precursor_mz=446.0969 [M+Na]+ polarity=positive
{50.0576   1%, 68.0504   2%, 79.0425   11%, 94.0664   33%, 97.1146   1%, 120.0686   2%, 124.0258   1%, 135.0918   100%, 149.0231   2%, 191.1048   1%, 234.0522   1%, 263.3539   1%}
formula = C19H17ClF3N5O
precursor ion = C19H17ClF3N5NaO+
fragments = 135.0918 C8H11N2+
smiles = Cn1ncc2c1CCCC2Nc1cnn(-c2cccc(C(F)(F)F)c2)c(=O)c1Cl
instrument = Bruker timsTOF Pro 2
collision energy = 60 eV
ccs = 211.9
